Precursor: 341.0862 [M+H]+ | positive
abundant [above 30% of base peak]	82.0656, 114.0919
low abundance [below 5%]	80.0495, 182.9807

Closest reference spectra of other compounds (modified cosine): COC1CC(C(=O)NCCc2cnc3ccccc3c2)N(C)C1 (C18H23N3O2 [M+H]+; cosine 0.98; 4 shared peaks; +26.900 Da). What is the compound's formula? C15H21BrN2O2. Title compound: (2S,4S)-N-[(2-bromo-3-methylphenyl)methyl]-4-methoxy-1-methylpyrrolidine-2-carboxamide. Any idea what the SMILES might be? COC1CC(C(=O)NCc2cccc(C)c2Br)N(C)C1. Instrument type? Bruker timsTOF Pro 2. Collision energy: 40 eV. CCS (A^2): 168.3.
